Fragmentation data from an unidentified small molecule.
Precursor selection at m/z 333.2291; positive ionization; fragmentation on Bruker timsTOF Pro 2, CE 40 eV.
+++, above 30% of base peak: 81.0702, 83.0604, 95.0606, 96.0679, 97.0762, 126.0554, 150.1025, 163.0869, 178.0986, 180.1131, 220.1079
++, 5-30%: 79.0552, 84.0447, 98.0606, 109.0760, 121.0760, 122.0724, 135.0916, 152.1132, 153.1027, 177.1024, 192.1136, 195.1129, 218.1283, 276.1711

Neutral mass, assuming [M+H]+: 333.2291 - 1.0073 = 332.2218 Da.
Within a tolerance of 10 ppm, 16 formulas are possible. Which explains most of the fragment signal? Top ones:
C11H28N10S -0.3 ppm, 85%
C18H28N4O2 +1.8 ppm, 97%
C16H33N2O3P -3.2 ppm, 83%
C13H29ClN8 +4.4 ppm, 79%
C11H25FN10O +6.4 ppm, 78%
Anyone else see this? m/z 126.0554 fits C6H8NO2+ from C18H28N4O2 but nothing from C11H28N10S.
Top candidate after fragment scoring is C18H28N4O2 at +1.8 ppm with RDBE 7.
Proposed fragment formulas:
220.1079 C11H14N3O2+, loss of C7H15N
180.1131 C9H14N3O+, loss of C9H15NO
178.0986 C9H12N3O+, loss of C9H17NO
150.1025 C8H12N3+, loss of C10H17NO2
97.0762 C5H9N2+, loss of C13H20N2O2
95.0606 C5H7N2+, loss of C13H22N2O2
83.0604 C4H7N2+, loss of C14H22N2O2
For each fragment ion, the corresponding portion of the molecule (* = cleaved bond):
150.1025 *C(c1nccn1C)N(*)C1CC1
97.0762 *C(*)c1nccn1C
95.0606 *C(*)c1nccn1C
83.0604 *c1nccn1C
This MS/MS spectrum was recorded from Cn1ccnc1C1C(NC2COC(C)(C)C2)CCC(=O)N1C1CC1, which has the formula C18H28N4O2.
